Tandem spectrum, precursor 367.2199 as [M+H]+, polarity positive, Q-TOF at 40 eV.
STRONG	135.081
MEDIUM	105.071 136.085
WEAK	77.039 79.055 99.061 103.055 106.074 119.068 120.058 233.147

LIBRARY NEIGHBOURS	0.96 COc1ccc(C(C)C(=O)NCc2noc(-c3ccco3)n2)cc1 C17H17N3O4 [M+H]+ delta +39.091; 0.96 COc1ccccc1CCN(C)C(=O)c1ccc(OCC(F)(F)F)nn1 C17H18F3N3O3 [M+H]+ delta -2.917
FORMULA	C20H28F2N2O2
PRECURSOR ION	C20H29F2N2O2+
FRAGMENTS	99.061 C6H8F+
SMILES	COc1ccccc1C(C)N1CCN(C(=O)C2(C(F)F)CCCC2)CC1
